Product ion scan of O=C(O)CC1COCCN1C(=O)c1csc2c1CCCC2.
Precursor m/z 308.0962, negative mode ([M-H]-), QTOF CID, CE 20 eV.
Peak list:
strong (>30%): 250.089 [C13H16NO2S-] 264.106 [C14H18NO2S-] 308.096 [C15H18NO4S-]
weak (<5%): 137.044 [C8H9S-] 206.100 [C12H16NS-] 222.051
